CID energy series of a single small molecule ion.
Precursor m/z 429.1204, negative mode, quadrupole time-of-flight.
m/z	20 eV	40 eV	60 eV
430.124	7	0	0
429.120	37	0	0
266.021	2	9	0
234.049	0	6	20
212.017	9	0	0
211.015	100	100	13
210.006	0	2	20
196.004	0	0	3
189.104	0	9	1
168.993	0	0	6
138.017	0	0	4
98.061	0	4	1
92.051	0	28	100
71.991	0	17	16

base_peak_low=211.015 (C9H5F2N2S-); base_peak_high=92.051 (C6H6N-)
Which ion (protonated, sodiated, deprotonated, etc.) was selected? [M-H]-
What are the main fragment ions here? 211.015 C9H5F2N2S-; 92.051 C6H6N-
Which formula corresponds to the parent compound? C21H20F2N4O2S
Canonical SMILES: CC(C)(NCC(=O)Nc1nc(-c2ccc(F)c(F)c2)cs1)C(=O)Nc1ccccc1
